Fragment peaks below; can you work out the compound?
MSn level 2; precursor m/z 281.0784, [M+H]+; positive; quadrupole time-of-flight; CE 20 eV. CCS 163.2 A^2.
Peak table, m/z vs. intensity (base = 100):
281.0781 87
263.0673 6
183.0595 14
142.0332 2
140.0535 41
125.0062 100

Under [M+H]+, neutral M equals 281.0784 - 1.0073 = 280.0711 Da.
The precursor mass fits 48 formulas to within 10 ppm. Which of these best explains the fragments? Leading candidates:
C9H13FN2O7 +1.6 ppm, 100%
C13H16N2OS2 +2.6 ppm, 100%
C12H12N2O6 +5.7 ppm, 100%
C9H16N2O6S -6.4 ppm, 100%
C7H10F2N6O4 -7.3 ppm, 100%
Coverage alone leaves C13H16N2OS2 and C12H12N2O6 tied. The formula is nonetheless C13H16N2OS2 (+2.6 ppm, RDBE 7).
Here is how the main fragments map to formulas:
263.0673 C13H15N2S2+, loss of water (H2O)
183.0595 C8H11N2OS+, loss of C5H6S
140.0535 C7H10NS+, loss of C6H7NOS
125.0062 C6H5OS+, loss of C7H12N2S
Q: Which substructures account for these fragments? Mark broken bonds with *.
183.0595 *C(=O)NCCc1csc(CC)n1
140.0535 *CCc1csc(CC)n1
125.0062 *C(=O)c1ccc(C)s1
This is N-[2-(2-ethyl-1,3-thiazol-4-yl)ethyl]-5-methylthiophene-2-carboxamide (C13H16N2OS2): CCc1nc(CCNC(=O)c2ccc(C)s2)cs1
